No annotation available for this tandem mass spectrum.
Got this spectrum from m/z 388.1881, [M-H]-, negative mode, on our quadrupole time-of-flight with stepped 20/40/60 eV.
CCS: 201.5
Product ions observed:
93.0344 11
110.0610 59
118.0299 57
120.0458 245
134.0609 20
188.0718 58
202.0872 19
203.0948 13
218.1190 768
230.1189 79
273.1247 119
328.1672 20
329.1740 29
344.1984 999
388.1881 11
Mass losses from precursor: CO2 (carbon dioxide) to 344.1984
Candidate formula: C20H27N3O5
Proposed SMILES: COc1ccc(C(NC(=O)C2CCCN(C(=O)N3CCCC3)C2)C(=O)O)cc1
